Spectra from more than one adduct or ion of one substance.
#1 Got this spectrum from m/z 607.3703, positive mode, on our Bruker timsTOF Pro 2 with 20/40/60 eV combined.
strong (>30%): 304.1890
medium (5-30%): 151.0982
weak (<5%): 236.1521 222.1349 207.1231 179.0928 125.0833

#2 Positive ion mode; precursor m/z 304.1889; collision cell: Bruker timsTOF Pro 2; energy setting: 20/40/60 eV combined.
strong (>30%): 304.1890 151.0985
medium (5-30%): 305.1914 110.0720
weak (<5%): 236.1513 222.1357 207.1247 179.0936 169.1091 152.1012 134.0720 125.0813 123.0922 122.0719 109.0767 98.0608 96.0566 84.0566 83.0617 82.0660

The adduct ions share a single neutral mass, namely 303.1815 from 607.3703 as [2M+H]+, 303.1816 from 304.1889 as [M+H]+.
What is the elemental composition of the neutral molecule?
C14H21N7O
Identify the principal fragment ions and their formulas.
from the [M+H]+ precursor, 179.0936 C8H11N4O+, 151.0985 C7H11N4+, 110.0720 C5H8N3+, 98.0608 C5H8NO+, 83.0617 C4H7N2+
SMILES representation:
c1c(C)cnn1CCNC(=O)C1Cn2c(C)nnc2CN1C
